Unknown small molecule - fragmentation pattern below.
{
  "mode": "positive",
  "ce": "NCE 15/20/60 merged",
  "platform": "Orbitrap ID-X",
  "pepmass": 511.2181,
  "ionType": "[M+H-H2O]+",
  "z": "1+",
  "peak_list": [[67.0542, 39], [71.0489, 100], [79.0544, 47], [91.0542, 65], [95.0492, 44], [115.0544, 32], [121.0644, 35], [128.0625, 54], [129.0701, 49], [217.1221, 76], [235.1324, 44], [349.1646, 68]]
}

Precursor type [M+H-H2O]+; M(neutral) = 511.2181 + 17.0033 = 528.2214 Da.
How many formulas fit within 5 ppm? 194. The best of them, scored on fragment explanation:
C18H36N6O10S 0.0 ppm, 100%
C26H40O7S2 -0.3 ppm, 100%
C16H30F2N10O8 -0.4 ppm, 100%
C21H33ClN8O6 +0.4 ppm, 100%
C25H36O12 +1.3 ppm, 100%
Coverage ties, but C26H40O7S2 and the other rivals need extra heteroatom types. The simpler C25H36O12 is right (+1.3 ppm; RDBE 8).
Main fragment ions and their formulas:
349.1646 C19H25O6+, loss of an anhydrohexose (C6H10O5)
235.1324 C14H19O3+, loss of C11H16O8
217.1221 C14H17O2+, loss of C11H18O9
129.0701 C10H9+, loss of C15H26O11
128.0625 C10H8+, loss of C15H27O11
95.0492 C6H7O+, loss of C19H28O10
91.0542 C7H7+, loss of C18H28O11
79.0544 C6H7+, loss of C19H28O11
71.0489 C4H7O+, loss of C21H28O10
Substructures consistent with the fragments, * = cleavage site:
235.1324 *OC(CCO)CCC=CC#CC#CC=CCO
217.1221 *C(CCO)CCC=CC#CC#CC=CCO
79.0544 *C#CC=CCC*
71.0489 *CC(*)CCO
Output: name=Coreoside b; formula=C25H36O12; smiles=OCC=CC#CC#CC=CCCC(CCO)OC1OC(CO)C(O)C(O)C1OC1OCC(O)C(O)C1O
